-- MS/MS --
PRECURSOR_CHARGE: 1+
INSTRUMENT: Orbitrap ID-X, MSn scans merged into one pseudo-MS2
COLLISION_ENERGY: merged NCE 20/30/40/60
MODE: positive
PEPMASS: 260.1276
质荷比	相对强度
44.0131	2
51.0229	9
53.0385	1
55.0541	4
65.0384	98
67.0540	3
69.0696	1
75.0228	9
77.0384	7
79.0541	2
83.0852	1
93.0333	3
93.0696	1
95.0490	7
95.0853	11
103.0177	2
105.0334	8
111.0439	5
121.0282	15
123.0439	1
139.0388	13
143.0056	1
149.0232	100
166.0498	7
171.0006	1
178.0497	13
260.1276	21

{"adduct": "[M+H]+", "candidate_formulas": "C10H18ClN5O (+1.3 ppm), C9H18N5O2P (+2.0 ppm), C15H17NO3 (-2.0 ppm), C8H14FN7O2 (+3.9 ppm), C8H17N7OS (-4.7 ppm); 9 CHNOPSFCl formulas within 5 ppm", "formula": "C15H17NO3", "precursor_ion": "C15H18NO3+", "diagnostic_ions": "105.0334 = benzoyl, 77.0384 = phenyl", "smiles": "CC1(C)C2CN(C(=O)c3ccc(C(=O)O)cc3)CC21"}
